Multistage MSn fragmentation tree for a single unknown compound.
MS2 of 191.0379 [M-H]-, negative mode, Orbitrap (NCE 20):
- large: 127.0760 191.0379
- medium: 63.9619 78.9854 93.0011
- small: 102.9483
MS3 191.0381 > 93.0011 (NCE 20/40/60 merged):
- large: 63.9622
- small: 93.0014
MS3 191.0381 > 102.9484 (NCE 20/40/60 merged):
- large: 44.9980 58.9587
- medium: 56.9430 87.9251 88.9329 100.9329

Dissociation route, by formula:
C7H11O4S- -(C5H6O2)-> C2H5O2S-
Which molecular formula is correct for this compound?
C7H12O4S
Structure, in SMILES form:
CC1CC(C(=O)O)CCS1(=O)=O
